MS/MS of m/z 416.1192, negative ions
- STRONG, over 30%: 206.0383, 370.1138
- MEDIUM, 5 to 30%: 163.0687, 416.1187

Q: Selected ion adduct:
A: [M+HCOO]-
Q: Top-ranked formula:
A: C17H20ClF2N3O2
Q: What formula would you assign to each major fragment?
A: 370.1138 C17H19ClF2N3O2-; 163.0687 C6H9F2N2O-
Q: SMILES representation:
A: CN1C(=O)CC(NC(=O)NCCC2CC2(F)F)C1c1ccc(Cl)cc1
Q: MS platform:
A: Bruker timsTOF Pro 2
Q: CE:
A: 20 eV
Q: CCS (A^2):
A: 195.6
